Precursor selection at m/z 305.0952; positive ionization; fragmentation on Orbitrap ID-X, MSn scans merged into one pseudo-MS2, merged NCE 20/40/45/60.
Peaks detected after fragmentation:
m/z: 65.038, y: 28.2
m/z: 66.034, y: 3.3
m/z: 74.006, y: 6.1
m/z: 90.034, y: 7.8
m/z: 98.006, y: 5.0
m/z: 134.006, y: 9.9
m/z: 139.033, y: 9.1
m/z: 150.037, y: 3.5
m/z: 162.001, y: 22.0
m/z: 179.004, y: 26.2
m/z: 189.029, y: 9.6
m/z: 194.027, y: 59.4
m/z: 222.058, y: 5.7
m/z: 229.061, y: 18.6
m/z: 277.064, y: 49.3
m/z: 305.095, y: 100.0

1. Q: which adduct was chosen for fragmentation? [M+H]+
2. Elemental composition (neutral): C15H16N2O3S
3. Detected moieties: ester, thioether, benzene ring, pyrimidine
4. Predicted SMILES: CCOC(=O)c1ccc(Oc2cc(C)nc(SC)n2)cc1
